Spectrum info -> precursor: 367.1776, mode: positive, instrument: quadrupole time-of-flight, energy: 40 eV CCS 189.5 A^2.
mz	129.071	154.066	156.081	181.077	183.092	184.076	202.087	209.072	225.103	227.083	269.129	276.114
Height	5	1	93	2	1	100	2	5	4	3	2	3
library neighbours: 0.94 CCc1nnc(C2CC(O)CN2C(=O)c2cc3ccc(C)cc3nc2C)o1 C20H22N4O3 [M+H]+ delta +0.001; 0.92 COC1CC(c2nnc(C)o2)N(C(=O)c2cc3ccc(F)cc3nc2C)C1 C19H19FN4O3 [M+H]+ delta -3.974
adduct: [M+H]+
candidate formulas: C20H22N4O3 (+3.1 ppm), C14H23N8O2P (+5.9 ppm), C17H23F5N2O (-7.5 ppm); 62 CHNOPSFCl formulas within 10 ppm
formula: C20H22N4O3
fragments: 227.083 C13H11N2O2+; 225.103 C14H13N2O+; 209.072 C13H9N2O+; 184.076 C12H10NO+; 156.081 C11H10N+
smiles: CCc1nnc(C2CC(O)CN2C(=O)c2cc3cc(C)ccc3nc2C)o1
